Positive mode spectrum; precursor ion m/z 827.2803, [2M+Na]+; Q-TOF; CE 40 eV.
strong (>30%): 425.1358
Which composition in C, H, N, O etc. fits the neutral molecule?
C20H23ClN4O3
